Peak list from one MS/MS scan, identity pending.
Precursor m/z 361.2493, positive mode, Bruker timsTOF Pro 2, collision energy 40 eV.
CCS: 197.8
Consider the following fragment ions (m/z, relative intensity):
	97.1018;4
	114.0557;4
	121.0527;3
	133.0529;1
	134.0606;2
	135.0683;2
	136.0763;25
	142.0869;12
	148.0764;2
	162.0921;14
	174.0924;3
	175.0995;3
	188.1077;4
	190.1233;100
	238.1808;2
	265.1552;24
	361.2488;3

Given [M+H]+, one obtains M = 361.2493 - 1.0073 = 360.2420 Da.
Neutral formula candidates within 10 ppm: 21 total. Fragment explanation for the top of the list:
C21H32N2O3 +2.0 ppm, 100%
C15H33N6O2P +4.9 ppm, 37%
C17H28N8O +9.5 ppm, 80%
m/z 142.0869 cannot arise from C17H28N8O, but from C21H32N2O3 it is readily C7H12NO2+.
The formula C21H32N2O3 best accounts for the observed fragments, at +2.0 ppm and RDBE 7.
Annotated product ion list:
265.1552 C14H21N2O3+, loss of C7H12
190.1233 C12H16NO+, loss of C9H17NO2
162.0921 C10H12NO+, loss of C11H21NO2
142.0869 C7H12NO2+, loss of C14H21NO
136.0763 C8H10NO+, loss of C13H23NO2
Candidate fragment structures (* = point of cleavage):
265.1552 *OCC(=O)NC1CCN(c2ccccc2OC)CC1
190.1233 *C1CCN(c2ccccc2OC)CC1
ID: COc1ccccc1N1CCC(NC(=O)COC2CCC(C)CC2)CC1  FORMULA: C21H32N2O3
